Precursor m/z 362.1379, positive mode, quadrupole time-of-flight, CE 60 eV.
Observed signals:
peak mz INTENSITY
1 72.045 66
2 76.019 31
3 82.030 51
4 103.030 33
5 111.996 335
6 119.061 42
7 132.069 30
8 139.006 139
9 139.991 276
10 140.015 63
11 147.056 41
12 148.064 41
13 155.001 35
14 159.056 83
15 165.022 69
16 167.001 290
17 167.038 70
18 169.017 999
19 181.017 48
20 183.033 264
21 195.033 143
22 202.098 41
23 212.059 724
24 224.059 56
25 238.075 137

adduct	[M+H]+
neutral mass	361.1306
precursor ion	C17H21ClN5O2+
fragments	212.059 C9H11ClN3O+; 195.033 C9H8ClN2O+; 183.033 C8H8ClN2O+; 169.017 C7H6ClN2O+; 167.001 C7H4ClN2O+; 139.991 C6H3ClNO+; 139.006 C6H4ClN2+; 111.996 C5H3ClN+
formula	C17H20ClN5O2
rdbe	10
groups	amide, aniline nitrogen, pyridine, piperidine, aryl chloride
smiles	C1(Oc2cnccn2)CCN(c2ncc(C(=O)N(C)C)cc2Cl)CC1
name	5-chloro-N,N-dimethyl-6-[4-(pyrazin-2-yloxy)piperidin-1-yl]pyridine-3-carboxamide
